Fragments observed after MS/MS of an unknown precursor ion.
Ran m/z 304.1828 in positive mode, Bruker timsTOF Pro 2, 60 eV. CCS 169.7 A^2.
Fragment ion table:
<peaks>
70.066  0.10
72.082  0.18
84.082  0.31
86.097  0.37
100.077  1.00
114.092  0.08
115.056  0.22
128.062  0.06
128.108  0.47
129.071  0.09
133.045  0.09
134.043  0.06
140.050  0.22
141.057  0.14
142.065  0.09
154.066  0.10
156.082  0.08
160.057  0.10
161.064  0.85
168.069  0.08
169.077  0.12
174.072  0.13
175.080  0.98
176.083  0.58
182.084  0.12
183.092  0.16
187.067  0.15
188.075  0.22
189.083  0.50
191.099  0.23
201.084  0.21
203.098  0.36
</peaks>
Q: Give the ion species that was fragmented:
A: [M+H]+
Q: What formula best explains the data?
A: C17H22FN3O
Q: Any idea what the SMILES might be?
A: Cc1cc(NCCN2CCCOCC2)c2cccc(F)c2n1
